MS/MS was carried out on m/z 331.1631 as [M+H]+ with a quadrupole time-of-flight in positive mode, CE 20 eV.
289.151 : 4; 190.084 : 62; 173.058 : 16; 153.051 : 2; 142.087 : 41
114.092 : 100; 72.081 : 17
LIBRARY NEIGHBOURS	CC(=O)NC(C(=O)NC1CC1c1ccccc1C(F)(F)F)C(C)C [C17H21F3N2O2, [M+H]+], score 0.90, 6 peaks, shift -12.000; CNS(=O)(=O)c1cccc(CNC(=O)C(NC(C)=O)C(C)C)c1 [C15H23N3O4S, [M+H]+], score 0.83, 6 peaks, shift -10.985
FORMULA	C16H21F3N2O2
PRECURSOR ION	C16H22F3N2O2+
GROUPS	amide; benzene ring; trifluoromethyl
SMILES	CC(=O)NC(C(=O)NCCc1ccc(C(F)(F)F)cc1)C(C)C
NAME	2-acetamido-3-methyl-N-{2-[4-(trifluoromethyl)phenyl]ethyl}butanamide
